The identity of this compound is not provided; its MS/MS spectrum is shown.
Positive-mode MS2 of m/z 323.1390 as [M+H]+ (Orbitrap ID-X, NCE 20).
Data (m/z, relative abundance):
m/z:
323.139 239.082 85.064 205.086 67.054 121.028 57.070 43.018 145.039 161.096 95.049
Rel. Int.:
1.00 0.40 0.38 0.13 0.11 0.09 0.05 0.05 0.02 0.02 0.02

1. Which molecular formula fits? C19H18N2O3
2. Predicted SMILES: N#Cc1ccccc1NC(=O)c1ccc(OCC2CCCO2)cc1
